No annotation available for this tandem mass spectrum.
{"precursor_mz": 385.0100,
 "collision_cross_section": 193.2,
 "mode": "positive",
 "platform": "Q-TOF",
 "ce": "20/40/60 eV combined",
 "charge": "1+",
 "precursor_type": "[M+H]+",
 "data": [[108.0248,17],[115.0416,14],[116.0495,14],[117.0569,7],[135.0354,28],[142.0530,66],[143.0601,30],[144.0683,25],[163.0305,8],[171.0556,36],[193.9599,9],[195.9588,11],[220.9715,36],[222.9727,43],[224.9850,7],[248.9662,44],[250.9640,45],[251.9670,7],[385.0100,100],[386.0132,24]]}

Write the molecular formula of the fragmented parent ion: C17H11BrFN4O+
From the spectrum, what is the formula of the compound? C17H10BrFN4O
Calc. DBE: 14
Putative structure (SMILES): N#Cc1ccc(NC(=O)c2cccc(-n3cc(Br)cn3)c2)c(F)c1
